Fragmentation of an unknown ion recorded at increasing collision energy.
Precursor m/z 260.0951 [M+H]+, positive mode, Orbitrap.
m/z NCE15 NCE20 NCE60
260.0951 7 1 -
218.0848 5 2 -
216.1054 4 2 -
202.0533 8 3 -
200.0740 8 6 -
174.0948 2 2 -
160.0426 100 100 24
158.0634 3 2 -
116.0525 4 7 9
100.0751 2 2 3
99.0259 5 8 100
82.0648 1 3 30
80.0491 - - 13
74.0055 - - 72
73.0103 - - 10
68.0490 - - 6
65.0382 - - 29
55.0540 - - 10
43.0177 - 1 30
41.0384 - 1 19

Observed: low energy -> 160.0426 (C6H10NO2S+) base peak; high energy -> 99.0259 (C5H7S+) base peak.
Molecular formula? C11H17NO4S
Putative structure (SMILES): C=CCOC(=O)N1CC(SC(C)=O)CC1CO
